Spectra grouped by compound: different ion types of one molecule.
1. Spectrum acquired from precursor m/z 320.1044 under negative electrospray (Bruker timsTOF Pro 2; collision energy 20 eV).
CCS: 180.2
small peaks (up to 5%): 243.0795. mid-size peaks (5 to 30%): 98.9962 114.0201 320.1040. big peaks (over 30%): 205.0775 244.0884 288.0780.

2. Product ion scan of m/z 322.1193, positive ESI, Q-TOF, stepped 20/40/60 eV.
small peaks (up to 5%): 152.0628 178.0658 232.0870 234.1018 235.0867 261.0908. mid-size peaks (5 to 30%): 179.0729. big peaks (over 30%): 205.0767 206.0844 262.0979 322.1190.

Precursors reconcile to 321.1117 from 320.1044 as [M-H]-; 321.1120 from 322.1193 as [M+H]+.
Empirical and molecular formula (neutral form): C18H15N3O3. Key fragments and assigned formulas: from the [M+H]+ precursor, 262.0979 C16H12N3O+, 206.0844 C14H10N2+, 205.0767 C14H9N2+. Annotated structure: O=C(CNC(=O)c1cc(-c2ccncc2)nc2ccccc12)OC.
